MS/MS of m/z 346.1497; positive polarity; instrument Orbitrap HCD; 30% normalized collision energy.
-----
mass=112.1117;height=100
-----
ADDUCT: [M+H]+
FORMULA: C17H20FN5S
FRAGMENTS: 112.1117 C7H14N+
SMILES: CC1CCN(Cc2nnc3n2N=C(c2ccc(F)cc2)CS3)CC1
